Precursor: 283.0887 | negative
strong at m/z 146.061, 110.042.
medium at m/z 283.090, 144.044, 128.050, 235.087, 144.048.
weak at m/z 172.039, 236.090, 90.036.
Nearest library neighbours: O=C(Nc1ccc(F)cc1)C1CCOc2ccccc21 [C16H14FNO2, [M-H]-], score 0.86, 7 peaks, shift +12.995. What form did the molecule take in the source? [M-H]-. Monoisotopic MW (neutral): 284.0961. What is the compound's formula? C16H13FN2O2. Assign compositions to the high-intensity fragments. 146.061 C9H8NO-, 144.044 C9H6NO-, 110.042 C6H5FN-. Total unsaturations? 11. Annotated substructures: amide; lactam; benzene ring; aryl fluoride. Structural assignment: O=C1CC(C(=O)Nc2ccccc2F)c2ccccc2N1. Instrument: Bruker timsTOF Pro 2. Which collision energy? stepped 20/40/60 eV. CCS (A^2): 164.6.
